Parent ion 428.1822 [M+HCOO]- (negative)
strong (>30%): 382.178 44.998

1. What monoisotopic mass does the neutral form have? 383.1845
2. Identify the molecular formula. C21H25N3O4
3. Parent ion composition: C22H26N3O6-
4. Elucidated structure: COc1ccccc1CN(CCO)C(=O)c1ccc2c(c1)NC(=O)C(C)N2C
5. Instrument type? Orbitrap ID-X
6. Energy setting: NCE 20%
